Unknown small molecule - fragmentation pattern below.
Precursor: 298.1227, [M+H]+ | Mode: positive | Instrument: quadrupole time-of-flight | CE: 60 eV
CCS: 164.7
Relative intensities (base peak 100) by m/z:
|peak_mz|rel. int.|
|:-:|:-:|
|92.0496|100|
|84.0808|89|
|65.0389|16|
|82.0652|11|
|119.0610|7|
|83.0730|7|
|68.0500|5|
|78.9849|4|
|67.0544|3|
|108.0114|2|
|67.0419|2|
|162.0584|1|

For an [M+H]+ ion, the uncharged species has mass 298.1227 - 1.0073 = 297.1154 Da.
Formula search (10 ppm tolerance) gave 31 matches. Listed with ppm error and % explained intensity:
C13H17ClFN5 -0.8 ppm, 98%
C11H13F2N7O +1.5 ppm, 98%
C13H19N3O3S +2.4 ppm, 100%
C9H18F2N5O2P -4.0 ppm, 100%
C14H12FN7 +5.4 ppm, 98%
Fragment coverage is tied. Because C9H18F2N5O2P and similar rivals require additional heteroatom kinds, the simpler C13H19N3O3S is chosen (+2.4 ppm; RDBE 6).
Sub-formulas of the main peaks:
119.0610 C7H7N2+, loss of C6H13NO3S
92.0496 C6H6N+, loss of C7H14N2O3S
84.0808 C5H10N+, loss of C8H10N2O3S; tetrahydropyridinium (piperidine type)
82.0652 C5H8N+, loss of C8H12N2O3S
65.0389 C5H5+, loss of C8H15N3O3S
Fragments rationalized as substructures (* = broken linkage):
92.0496 *c1cccc(C)n1
84.0808 *C1CCCN(*)C1
82.0652 *C1CCCN(*)C1
Record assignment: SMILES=Cc1cccc(C(=O)NC2CCCN(S(C)(=O)=O)C2)n1; formula=C13H19N3O3S
